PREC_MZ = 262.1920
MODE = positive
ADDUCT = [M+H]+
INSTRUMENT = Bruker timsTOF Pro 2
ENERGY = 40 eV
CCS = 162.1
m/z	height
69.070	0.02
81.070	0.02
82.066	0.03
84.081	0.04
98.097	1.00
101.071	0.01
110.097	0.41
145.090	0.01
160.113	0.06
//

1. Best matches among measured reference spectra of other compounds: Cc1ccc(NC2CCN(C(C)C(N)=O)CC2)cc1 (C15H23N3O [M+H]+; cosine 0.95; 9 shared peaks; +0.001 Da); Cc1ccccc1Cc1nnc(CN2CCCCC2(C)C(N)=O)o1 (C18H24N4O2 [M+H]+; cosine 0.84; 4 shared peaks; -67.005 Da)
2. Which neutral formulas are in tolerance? C15H23N3O (+2.3 ppm), C13H28NO2P (-4.0 ppm), C14H28ClNO (-4.7 ppm), C8H20FN9 (+8.2 ppm); 5 CHNOPSFCl formulas within 10 ppm
3. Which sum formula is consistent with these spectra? C15H23N3O
4. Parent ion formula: C15H24N3O+
5. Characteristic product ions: 84.081 = tetrahydropyridinium (piperidine type)
6. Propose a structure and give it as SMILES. C(C)(C(N)=O)N1CCC(Nc2ccccc2C)CC1
